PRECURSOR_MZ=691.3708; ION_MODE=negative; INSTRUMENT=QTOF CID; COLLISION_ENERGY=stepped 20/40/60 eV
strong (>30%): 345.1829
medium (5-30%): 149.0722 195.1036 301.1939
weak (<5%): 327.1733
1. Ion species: [2M-H]-
2. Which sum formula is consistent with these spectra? C19H26N2O4
3. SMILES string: C(=O)(Nc1ccc(NC(C)=O)cc1)C(C)(CC(=O)O)C1CCCCC1
